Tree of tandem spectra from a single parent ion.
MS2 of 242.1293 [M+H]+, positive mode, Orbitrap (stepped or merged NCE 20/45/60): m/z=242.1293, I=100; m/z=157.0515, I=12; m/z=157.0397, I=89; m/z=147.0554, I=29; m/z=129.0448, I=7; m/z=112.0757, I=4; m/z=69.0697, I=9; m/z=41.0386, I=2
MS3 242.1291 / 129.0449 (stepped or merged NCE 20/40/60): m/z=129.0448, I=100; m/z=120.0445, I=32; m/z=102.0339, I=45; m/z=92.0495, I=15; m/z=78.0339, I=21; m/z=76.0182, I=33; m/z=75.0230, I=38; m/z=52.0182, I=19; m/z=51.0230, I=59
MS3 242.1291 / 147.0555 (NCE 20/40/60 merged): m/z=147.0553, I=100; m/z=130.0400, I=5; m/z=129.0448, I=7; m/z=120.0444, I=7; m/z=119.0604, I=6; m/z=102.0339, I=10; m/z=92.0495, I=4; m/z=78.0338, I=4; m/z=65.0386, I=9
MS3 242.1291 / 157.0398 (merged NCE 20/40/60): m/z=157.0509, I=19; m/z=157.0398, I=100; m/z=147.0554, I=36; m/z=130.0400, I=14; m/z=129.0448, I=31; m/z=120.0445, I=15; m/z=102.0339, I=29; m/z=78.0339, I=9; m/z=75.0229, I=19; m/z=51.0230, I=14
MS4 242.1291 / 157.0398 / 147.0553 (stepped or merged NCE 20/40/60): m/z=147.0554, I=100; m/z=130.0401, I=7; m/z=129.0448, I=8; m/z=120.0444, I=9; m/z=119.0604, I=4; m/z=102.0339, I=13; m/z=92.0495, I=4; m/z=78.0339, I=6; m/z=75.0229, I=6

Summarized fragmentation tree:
C14H16N3O+, minus C6H11NO gives C8H5N2+
C14H16N3O+, minus C5H11N gives C9H5N2O+
What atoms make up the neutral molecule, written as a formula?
C14H15N3O
Proper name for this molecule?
Ampalex
Identify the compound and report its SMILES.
O=C(c1ccc2nccnc2c1)N1CCCCC1
